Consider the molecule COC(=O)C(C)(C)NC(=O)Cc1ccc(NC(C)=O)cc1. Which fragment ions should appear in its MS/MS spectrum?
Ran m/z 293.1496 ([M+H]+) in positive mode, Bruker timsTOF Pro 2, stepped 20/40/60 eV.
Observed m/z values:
77.0386 (41), 79.0546 (31), 106.0654 (999), 118.0866 (499), 148.0761 (240), 233.1291 (97)
CCS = 170.3
